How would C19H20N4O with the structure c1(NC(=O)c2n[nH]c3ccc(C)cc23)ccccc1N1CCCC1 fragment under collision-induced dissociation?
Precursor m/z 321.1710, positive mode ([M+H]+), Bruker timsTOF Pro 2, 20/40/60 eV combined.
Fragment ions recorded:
mz,intensity,formula
77.0387,13,C6H5+
103.0545,6,C8H7+
104.0499,25,C7H6N+
119.0613,6,C7H7N2+
131.0608,8,C8H7N2+
145.0768,25,C9H9N2+
159.0561,100,C9H7N2O+
161.0697,5,C9H9N2O+
161.1080,23,C10H13N2+
163.1236,17,C10H15N2+
303.1611,11,C19H19N4+
321.1716,89,C19H21N4O+
